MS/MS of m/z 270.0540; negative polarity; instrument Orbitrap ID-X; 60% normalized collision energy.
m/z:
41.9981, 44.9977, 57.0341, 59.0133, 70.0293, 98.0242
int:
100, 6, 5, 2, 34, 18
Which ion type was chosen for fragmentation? [M-H]-. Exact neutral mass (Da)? 271.0611. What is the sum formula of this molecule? C12H14ClNO4. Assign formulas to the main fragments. 98.0242 C4H4NO2-, 70.0293 C3H4NO-, 57.0341 C3H5O-, 44.9977 CHO2-, 41.9981 CNO-. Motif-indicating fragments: 59.0133 = acetate or sugar cross-ring ion; 41.9981 = cyanate. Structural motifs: carboxylic acid, amide, alcohol, benzene ring, aryl chloride. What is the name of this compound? 3-[(3-chloro-4-methylphenyl)formamido]-2-hydroxy-2-methylpropanoic acid. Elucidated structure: Cc1ccc(C(=O)NCC(C)(O)C(=O)O)cc1Cl.
